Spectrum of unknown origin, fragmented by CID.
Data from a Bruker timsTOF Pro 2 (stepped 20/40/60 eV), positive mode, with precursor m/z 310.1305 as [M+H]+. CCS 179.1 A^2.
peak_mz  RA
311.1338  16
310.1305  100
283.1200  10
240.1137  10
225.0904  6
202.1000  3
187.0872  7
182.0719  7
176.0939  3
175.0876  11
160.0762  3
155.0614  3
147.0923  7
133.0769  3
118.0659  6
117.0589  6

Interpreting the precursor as [M+H]+ gives M = 310.1305 - 1.0073, i.e. 309.1232 Da.
Mass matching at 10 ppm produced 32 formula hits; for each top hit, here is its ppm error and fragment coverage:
C13H16FN5O3 -1.6 ppm, 70%
C16H15N5O2 +2.1 ppm, 78%
C14H20N3O3P -3.2 ppm, 60%
C11H16ClN9 +4.9 ppm, 71%
C11H13F2N9 -9.6 ppm, 59%
Most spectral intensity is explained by C16H15N5O2; it sits at +2.1 ppm with RDBE 12.
Assigned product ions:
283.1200 C15H15N4O2+, loss of hydrogen cyanide (CHN)
175.0876 C10H11N2O+, loss of C6H5N3O
147.0923 C9H11N2+, loss of C7H5N3O2
118.0659 C8H8N+, loss of C8H8N4O2
117.0589 C8H7N+, loss of C8H9N4O2
Cleavage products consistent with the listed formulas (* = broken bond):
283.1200 *C(=O)CCc1cc(Nc2ncnc3onc(C)c23)ccc1*
175.0876 *Nc1ccc2c(c1)CCC(=O)N2C
ID: Cc1noc2ncnc(Nc3ccc4c(c3)CCC(=O)N4C)c12  FORMULA: C16H15N5O2
